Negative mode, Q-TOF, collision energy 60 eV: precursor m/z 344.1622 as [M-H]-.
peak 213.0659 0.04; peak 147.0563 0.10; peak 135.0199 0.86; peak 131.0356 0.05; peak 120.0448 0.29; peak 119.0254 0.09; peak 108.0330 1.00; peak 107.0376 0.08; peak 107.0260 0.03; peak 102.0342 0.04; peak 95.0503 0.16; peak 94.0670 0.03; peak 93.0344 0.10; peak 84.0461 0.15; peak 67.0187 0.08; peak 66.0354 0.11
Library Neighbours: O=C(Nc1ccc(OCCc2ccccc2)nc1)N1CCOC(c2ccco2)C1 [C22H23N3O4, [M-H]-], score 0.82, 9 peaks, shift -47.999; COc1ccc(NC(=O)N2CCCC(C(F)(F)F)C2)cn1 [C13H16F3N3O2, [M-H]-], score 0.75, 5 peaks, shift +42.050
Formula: C18H23N3O4
Smiles: CC(C)COc1ccc(NC(=O)N2CCOC(c3ccco3)C2)cn1
Name: 2-(furan-2-yl)-N-[6-(2-methylpropoxy)pyridin-3-yl]morpholine-4-carboxamide
